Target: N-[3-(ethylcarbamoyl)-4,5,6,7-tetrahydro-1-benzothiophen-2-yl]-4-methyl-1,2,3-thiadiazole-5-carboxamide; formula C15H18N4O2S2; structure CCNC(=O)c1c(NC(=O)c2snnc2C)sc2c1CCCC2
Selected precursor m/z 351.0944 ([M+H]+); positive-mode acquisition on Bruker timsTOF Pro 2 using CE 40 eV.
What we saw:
98.990   3
178.033   5 C9H8NOS+
180.049   15 C9H10NOS+
190.069   5 C11H12NS+
206.028   100 C10H8NO2S+
216.049   11
217.020   4
217.056   18
222.041   6
235.014   3
236.021   5
245.051   3
250.036   19
251.086   15 C12H15N2O2S+
252.049   6
306.038   12 C13H12N3O2S2+
